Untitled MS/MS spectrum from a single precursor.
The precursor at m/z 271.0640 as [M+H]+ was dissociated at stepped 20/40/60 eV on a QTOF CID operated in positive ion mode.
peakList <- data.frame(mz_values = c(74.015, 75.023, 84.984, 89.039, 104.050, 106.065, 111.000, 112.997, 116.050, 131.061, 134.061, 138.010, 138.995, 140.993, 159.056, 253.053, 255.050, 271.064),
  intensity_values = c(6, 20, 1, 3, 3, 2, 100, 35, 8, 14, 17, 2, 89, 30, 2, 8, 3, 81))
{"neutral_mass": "270.0560", "fragments": "253.053 C15H10ClN2+; 138.995 C7H4ClO+; 131.061 C8H7N2+; 116.050 C8H6N+; 111.000 C6H4Cl+; 104.050 C7H6N+; 75.023 C6H3+; 74.015 C6H2+", "formula": "C15H11ClN2O", "groups": "amide, benzene ring, indole, aryl chloride", "smiles": "O=C(Nc1ccc2[nH]ccc2c1)c1cccc(Cl)c1"}
